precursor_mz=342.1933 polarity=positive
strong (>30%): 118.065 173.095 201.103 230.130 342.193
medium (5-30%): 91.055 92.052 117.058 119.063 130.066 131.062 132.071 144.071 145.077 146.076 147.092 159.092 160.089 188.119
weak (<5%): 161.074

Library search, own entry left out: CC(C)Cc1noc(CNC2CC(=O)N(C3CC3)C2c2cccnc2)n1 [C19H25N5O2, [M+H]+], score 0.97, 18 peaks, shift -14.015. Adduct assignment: [M+H]+. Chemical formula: C18H23N5O2. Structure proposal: CC(C)c1noc(CNC2CC(=O)N(C3CC3)C2c2cccnc2)n1. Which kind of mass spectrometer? Bruker timsTOF Pro 2. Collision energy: 20/40/60 eV combined. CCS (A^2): 184.7.
